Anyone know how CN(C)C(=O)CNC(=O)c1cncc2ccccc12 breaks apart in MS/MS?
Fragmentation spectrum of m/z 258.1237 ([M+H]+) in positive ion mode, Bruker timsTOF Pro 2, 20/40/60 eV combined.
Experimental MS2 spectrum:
MID	213.066,258.124,101.040,157.076
HIGH	185.072,129.058,128.050,156.045
Ion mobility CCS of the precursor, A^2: 162.6
